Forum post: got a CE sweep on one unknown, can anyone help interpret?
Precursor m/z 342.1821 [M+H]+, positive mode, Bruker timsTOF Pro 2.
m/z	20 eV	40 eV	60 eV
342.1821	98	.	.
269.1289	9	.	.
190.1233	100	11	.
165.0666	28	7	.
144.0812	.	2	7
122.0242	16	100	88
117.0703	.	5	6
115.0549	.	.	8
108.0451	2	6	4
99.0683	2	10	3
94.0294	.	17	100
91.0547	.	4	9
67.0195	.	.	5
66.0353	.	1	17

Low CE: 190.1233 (C12H16NO+) most intense. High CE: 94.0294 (C5H4NO+) most intense.
{"fragments": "190.1233 C12H16NO+; 165.0666 C8H9N2O2+; 122.0242 C6H4NO2+; 99.0683 C5H9NO+; 94.0294 C5H4NO+; 66.0353 C4H4N+", "formula": "C19H23N3O3", "smiles": "CN(CC1OCCN(C)C1c1ccccc1)C(=O)c1cc[nH]c(=O)c1"}
